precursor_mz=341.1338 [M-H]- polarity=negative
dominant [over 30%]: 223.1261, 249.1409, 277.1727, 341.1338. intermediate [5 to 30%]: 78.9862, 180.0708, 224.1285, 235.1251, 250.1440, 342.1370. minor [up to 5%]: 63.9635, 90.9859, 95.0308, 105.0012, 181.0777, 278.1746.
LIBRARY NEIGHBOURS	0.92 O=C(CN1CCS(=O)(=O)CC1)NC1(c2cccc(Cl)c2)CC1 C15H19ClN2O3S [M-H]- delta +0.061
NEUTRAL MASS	342.1413
CANDIDATE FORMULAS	C16H23FN2O3S (-0.8 ppm), C17H16F2N6 (+1.8 ppm), C18H27ClO2S (-2.8 ppm), C15H22N2O7 (-4.7 ppm); 65 CHNOPSFCl formulas within 10 ppm
FORMULA	C16H23FN2O3S
FRAGMENTS	277.1727 C16H22FN2O-, 249.1409 C14H18FN2O-, 235.1251 C13H16FN2O-, 223.1261 C12H16FN2O-, 78.9862 CH3O2S-
SMILES	CC(C)C(NC(=O)CN1CCS(=O)(=O)CC1)c1ccc(F)cc1
NAME	2-(1,1-dioxo-1lambda6-thiomorpholin-4-yl)-N-[1-(4-fluorophenyl)-2-methylpropyl]acetamide
INSTRUMENT	Bruker timsTOF Pro 2
COLLISION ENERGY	stepped 20/40/60 eV
CCS	178.2
